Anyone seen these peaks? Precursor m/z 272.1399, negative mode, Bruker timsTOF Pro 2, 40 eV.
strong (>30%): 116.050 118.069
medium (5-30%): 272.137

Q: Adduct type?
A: [M-H]-
Q: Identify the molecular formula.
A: C15H19N3O2
Q: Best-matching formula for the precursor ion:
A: C15H18N3O2-
Q: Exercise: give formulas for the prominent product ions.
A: 116.050 C8H6N-
Q: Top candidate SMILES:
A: C1CC(NC(=O)c2cccnc2C2CC2)C(C)NC1=O
Q: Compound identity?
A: 2-cyclopropyl-N-(2-methyl-6-oxopiperidin-3-yl)pyridine-3-carboxamide
